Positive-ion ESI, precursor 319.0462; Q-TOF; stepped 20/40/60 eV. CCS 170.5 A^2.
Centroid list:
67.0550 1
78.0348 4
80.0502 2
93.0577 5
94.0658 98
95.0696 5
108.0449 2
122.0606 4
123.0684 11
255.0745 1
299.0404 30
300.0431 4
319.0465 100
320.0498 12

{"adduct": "[M+H]+", "neutral_mass": "318.0383", "precursor_ion": "C13H11ClF3N2O2+", "fragments": "299.0404 C13H10ClF2N2O2+, 123.0684 C7H9NO+, 93.0577 C6H7N+", "neutral_losses": "FH (hydrogen fluoride) to 299.0404", "formula": "C13H10ClF3N2O2", "rdbe": "8", "groups": "pyridine, trifluoromethyl, aryl chloride", "smiles": "Cn1ccc(Cn2cc(C(F)(F)F)cc(Cl)c2=O)cc1=O"}
